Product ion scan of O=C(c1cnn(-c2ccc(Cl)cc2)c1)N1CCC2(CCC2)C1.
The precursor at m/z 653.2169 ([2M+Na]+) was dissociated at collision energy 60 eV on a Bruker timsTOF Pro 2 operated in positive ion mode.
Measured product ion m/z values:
{[78.064]=11 [140.108]=100 [186.104]=9}
